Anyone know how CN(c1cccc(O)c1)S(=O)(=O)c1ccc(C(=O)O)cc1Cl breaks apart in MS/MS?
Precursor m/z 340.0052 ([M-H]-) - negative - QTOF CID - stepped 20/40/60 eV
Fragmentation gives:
111.001	4	C6H4Cl-
120.045	4	C7H6NO-
153.058	7
174.963	13	C6H4ClO2S-
181.054	66
196.077	36
217.021	2
240.066	28
245.016	22	C12H7NO3S-
260.039	100	C13H10NO3S-
276.042	2
340.006	42	C14H11ClNO5S-
CCS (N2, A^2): 163.4
